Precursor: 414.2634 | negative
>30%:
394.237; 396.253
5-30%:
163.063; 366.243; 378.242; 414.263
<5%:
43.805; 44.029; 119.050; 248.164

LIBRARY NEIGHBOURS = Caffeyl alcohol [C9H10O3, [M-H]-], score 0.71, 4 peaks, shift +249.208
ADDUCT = [M-H]-
FORMULA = C25H37NO4
NEUTRAL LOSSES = H2O (water) to 396.253; H4O2 (two waters) to 378.242
SMILES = OCc1cc(C(O)CNCCCCCCOCCCCc2ccccc2)ccc1O
NAME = salmeterol
INSTRUMENT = Orbitrap ID-X
COLLISION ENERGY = 30% (normalized)
